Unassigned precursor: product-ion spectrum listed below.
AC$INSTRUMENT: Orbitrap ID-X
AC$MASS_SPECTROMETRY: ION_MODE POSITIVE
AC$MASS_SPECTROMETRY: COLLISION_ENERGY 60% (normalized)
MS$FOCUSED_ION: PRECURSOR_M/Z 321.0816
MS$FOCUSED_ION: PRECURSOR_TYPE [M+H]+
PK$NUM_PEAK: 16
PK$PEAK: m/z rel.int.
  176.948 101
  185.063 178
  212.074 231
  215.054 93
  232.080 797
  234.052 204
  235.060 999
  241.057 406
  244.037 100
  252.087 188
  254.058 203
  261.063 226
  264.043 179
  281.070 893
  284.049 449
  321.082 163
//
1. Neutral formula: C14H10F6N2
2. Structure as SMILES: Nc1ccc(-c2ccc(N)cc2C(F)(F)F)c(C(F)(F)F)c1
3. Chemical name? 2,2'-Bis(trifluoromethyl)benzidine
